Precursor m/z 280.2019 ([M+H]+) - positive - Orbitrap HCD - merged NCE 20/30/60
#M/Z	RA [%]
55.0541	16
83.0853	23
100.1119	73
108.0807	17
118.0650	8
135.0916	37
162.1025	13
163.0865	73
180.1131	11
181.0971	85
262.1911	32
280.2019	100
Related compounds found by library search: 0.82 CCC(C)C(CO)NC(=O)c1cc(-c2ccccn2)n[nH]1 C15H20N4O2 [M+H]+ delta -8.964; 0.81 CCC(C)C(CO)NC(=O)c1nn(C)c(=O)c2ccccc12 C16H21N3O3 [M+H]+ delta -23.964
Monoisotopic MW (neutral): 279.1947
Proposed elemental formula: C15H25N3O2
Functional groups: amide; alcohol; pyrazole
Any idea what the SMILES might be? CCC(C)C(CO)NC(=O)c1n[nH]c2c1CCCCC2
